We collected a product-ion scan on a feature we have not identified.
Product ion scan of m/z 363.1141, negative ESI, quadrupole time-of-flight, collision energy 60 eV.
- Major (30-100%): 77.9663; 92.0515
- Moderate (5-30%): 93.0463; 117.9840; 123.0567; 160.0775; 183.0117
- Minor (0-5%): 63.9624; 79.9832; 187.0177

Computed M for [M-H]-: 363.1141 + 1.0073 = 364.1214
Considering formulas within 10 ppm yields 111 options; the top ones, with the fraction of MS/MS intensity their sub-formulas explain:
C15H18FN6O2P +0.2 ppm, 98%
C13H21FN4O5S -0.8 ppm, 100%
C16H20N4O4S +2.3 ppm, 100%
C15H25ClN2O4S -2.7 ppm, 100%
Fragment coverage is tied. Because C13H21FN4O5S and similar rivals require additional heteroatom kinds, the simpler C16H20N4O4S is chosen (+2.3 ppm; RDBE 9).
The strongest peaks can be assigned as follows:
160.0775 C10H10NO-, loss of C6H9N3O3S
123.0567 C6H7N2O-, loss of C10H12N2O3S
117.9840 C2H2N2O2S-, loss of C14H17N2O2
93.0463 C5H5N2-, loss of C11H14N2O4S
92.0515 C6H6N-, loss of C10H13N3O4S
77.9663 NO2S-, loss of C16H19N3O2
63.9624 O2S-, loss of C16H19N4O2
What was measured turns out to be CC(C)(NS(=O)(=O)c1cnn2c1OCCC2)C(=O)Nc1ccccc1, i.e. C16H20N4O4S.
